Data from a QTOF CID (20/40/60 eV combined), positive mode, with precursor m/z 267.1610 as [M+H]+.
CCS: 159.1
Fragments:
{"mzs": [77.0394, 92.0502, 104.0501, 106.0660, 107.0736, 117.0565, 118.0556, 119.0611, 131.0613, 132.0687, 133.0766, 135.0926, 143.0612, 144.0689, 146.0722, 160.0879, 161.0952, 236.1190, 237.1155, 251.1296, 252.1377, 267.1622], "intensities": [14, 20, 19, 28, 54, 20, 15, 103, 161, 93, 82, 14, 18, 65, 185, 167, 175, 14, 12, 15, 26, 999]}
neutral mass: 266.1531
precursor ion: C16H19N4+
formula: C16H18N4
smiles: Cc1cccc(CN(C)c2nc3ccccc3n2C)n1
